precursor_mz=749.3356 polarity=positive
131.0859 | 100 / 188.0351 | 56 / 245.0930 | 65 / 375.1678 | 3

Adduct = [2M+H]+
Formula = C23H22N2O3
Precursor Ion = C46H45N4O6+
Fragments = 245.0930 C13H13N2O3+, 188.0351 C10H6NO3+, 131.0859 C10H11+
Smiles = CN1C(=O)c2ccc(C(=O)N(C3CC3)C3CCCc4ccccc43)cc2C1=O
Instrument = Bruker timsTOF Pro 2
Collision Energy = 40 eV
Ccs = 267.7
